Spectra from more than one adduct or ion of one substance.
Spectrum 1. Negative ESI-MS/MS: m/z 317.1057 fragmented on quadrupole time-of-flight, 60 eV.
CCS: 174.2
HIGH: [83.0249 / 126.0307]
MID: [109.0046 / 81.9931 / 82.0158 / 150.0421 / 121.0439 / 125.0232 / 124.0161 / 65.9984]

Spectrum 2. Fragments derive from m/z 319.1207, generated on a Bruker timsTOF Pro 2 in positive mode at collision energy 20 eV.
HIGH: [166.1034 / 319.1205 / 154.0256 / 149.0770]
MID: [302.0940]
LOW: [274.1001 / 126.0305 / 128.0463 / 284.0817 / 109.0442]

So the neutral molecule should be 318.1130 from 317.1057 as [M-H]-; 318.1134 from 319.1207 as [M+H]+.
formula	C15H15FN4O3
fragments	from the [M+H]+ precursor, 302.0940 C15H13FN3O3+, 274.1001 C14H13FN3O2+, 166.1034 C10H13FN+, 154.0256 C5H4N3O3+, 149.0770 C10H10F+
smiles	CC1c2cc(F)ccc2CCN1C(=O)c1[nH]c(=O)[nH]c(=O)c1N
